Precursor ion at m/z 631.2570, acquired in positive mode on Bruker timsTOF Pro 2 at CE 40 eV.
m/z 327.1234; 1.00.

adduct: [2M+Na]+
neutral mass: 304.1336
formula: C15H17FN4O2
precursor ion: C30H34F2N8NaO4+
